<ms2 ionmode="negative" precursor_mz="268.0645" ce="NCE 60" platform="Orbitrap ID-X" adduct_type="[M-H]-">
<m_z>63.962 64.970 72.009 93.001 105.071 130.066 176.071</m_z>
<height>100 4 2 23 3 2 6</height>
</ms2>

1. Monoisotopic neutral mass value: 269.0722
2. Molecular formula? C12H15NO4S
3. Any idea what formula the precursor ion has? C12H14NO4S-
4. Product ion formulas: 176.071 C10H10NO2-, 105.071 C8H9-, 93.001 C2H5O2S-, 64.970 HO2S-, 63.962 O2S-
5. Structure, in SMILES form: CCS(=O)(=O)N1Cc2ccccc2CC1C(=O)O
